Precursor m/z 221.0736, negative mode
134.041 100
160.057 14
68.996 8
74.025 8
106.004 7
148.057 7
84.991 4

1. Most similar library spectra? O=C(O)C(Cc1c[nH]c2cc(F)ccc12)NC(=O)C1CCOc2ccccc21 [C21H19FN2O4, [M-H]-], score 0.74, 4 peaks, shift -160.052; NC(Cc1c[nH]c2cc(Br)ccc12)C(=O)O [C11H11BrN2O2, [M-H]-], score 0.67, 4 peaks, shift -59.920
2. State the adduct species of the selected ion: [M-H]-
3. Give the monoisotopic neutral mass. 222.0805
4. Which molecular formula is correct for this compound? C11H11FN2O2
5. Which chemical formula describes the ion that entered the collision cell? C11H10FN2O2-
6. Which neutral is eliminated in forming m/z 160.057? CH3NO2
7. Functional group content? carboxylic acid; primary amine; benzene ring; indole; aryl fluoride
8. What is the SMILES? OC(=O)C(N)Cc1c[nH]c2cc(F)ccc12
9. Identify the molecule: 6-Fluoro-DL-tryptophan
10. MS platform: Orbitrap ID-X
11. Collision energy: NCE 60
